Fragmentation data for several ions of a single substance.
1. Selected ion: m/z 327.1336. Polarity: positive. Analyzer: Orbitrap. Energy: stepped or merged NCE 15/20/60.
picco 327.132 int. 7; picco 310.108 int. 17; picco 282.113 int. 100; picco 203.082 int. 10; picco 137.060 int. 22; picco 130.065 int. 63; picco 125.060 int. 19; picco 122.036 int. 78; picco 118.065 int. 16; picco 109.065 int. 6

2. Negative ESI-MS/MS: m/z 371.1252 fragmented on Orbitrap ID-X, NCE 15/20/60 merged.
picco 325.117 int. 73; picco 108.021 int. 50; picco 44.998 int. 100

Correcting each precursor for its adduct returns 326.1263 from 327.1336 as [M+H]+; 326.1270 from 371.1252 as [M+HCOO]-.
Q: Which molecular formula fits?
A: C18H18N2O4
Q: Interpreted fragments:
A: from the [M+H]+ precursor, 282.113 C17H16NO3+, 137.060 C8H9O2+, 130.065 C9H8N+, 125.060 C7H9O2+, 122.036 C7H6O2+
Q: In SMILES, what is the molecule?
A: COc1ccccc1OCC(=O)N1c2ccccc2CC1C(N)=O
